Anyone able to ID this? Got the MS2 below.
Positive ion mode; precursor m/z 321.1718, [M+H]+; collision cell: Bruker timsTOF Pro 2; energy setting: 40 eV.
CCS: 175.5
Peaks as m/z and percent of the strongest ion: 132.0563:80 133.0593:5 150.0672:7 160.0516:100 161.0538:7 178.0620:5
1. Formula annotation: C19H20N4O
2. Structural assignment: c1ccc2c(c1)C(C)CCCN2C(=O)c1ccnc2c1ncn2C
3. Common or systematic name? 5-methyl-1-{3-methyl-3H-imidazo[4,5-b]pyridine-7-carbonyl}-2,3,4,5-tetrahydro-1H-1-benzazepine
